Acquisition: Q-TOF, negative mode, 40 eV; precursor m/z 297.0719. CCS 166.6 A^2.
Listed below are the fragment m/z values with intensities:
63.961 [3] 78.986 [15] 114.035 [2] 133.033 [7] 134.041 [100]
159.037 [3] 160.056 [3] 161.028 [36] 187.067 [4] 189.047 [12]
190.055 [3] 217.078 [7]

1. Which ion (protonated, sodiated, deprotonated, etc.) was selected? [M-H]-
2. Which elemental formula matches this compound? C13H15FN2O3S
3. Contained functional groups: amide, benzene ring, indole, aryl fluoride
4. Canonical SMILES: CS(=O)(=O)CCCNC(=O)c1c[nH]c2ccc(F)cc12
